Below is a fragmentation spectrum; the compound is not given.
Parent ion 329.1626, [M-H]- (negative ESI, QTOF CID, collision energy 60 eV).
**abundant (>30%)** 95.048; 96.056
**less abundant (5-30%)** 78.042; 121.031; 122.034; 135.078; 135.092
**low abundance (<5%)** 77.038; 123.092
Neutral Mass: 330.1692
Precursor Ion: C17H21N4O3-
Fragments: 122.034 C5H4N3O-; 96.056 C4H6N3-; 95.048 C6H7O-
Formula: C17H22N4O3
Rdbe: 9
Groups: carboxylic acid; urea; benzene ring; pyrazole
Smiles: Cc1c(NC(=O)NCc2cccc(C(=O)O)c2)cnn1CC(C)C
Name: 3-[({[5-methyl-1-(2-methylpropyl)-1H-pyrazol-4-yl]carbamoyl}amino)methyl]benzoic acid
